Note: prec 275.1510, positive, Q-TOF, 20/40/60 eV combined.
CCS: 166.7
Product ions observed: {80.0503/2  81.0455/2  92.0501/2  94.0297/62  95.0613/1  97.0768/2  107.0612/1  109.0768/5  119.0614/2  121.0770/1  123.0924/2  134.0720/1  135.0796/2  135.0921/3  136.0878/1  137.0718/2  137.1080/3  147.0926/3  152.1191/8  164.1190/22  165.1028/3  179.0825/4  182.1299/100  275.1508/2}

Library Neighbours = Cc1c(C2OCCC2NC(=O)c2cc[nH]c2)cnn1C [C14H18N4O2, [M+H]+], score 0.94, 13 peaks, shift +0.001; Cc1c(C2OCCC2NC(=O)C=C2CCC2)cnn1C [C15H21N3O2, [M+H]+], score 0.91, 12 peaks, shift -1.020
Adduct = [M+H]+
Neutral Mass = 274.1430
Formula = C14H18N4O2
Smiles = CCn1cc(C2OCCC2NC(=O)c2cc[nH]c2)cn1
